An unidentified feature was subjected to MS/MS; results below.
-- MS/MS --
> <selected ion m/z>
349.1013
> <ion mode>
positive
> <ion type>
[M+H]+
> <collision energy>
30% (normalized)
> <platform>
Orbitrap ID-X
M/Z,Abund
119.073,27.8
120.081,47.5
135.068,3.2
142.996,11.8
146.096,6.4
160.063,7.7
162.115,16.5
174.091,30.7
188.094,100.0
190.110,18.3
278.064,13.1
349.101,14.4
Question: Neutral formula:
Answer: C17H17FN2O3S
Question: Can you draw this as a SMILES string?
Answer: O=C1C(NS(=O)(=O)c2cccc(F)c2)CCN1c1ccc(C)cc1
Question: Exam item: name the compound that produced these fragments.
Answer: 3-FLUORO-N-[1-(4-METHYLPHENYL)-2-OXOPYRROLIDIN-3-YL]BENZENE-1-SULFONAMIDE
